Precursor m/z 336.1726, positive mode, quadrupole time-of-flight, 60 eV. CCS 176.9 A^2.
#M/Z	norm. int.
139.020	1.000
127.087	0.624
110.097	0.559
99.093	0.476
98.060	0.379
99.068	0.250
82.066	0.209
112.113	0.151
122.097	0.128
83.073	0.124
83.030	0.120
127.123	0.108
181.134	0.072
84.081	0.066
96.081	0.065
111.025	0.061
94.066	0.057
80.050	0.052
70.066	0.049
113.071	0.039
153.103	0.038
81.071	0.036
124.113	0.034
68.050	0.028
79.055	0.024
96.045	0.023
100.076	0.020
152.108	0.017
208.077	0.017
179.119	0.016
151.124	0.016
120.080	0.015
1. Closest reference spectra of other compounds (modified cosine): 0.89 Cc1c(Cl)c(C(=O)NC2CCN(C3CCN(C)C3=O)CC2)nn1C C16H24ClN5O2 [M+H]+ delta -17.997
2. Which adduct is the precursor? [M+H]+
3. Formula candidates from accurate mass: C10H22FN9OS (+0.4 ppm), C17H22FN3O3 (+2.4 ppm), C14H27Cl2N5 (+2.9 ppm), C12H25N5O4S (+7.8 ppm), C15H21F4N3O (+9.7 ppm); 37 CHNOPSFCl formulas within 10 ppm
4. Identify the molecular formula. C17H22FN3O3
5. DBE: 8
6. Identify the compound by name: 2-fluoro-6-hydroxy-N-[1-(1-methyl-2-oxopyrrolidin-3-yl)piperidin-4-yl]benzamide
7. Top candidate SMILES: Fc1cccc(O)c1C(=O)NC1CCN(C2CCN(C)C2=O)CC1
